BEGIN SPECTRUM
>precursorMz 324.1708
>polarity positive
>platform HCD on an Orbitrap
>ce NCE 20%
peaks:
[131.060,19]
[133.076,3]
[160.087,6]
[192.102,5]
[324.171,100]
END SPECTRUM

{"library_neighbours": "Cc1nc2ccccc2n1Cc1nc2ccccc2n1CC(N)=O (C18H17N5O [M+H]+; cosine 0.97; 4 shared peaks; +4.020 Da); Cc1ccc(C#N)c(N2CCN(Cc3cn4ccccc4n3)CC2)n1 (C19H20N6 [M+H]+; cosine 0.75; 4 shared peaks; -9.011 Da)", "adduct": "[M+H]+", "formula": "C19H21N3O2", "fragments": "192.102 C11H14NO2+; 160.087 C9H10N3+; 131.060 C8H7N2+", "smiles": "COc1cc2c(cc1OC)CN(Cc1cn3ccccc3n1)CC2"}
